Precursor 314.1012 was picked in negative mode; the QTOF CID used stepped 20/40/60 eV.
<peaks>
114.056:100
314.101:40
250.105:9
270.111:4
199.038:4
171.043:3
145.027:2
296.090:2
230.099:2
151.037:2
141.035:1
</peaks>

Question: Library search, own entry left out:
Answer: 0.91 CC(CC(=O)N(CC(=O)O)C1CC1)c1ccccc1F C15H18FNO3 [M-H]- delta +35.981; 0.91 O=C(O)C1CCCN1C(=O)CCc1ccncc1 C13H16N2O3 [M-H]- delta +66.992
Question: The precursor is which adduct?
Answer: [M-H]-
Question: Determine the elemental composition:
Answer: C15H16F3NO3
Question: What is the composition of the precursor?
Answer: C15H15F3NO3-
Question: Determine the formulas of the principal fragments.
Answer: 270.111 C14H15F3NO-, 250.105 C14H14F2NO-, 199.038 C10H6F3O-, 171.043 C9H6F3-, 114.056 C5H8NO2-
Question: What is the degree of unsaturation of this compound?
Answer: 7
Question: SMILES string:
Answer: O=C(O)C1CCCN1C(=O)CCc1ccc(C(F)(F)F)cc1
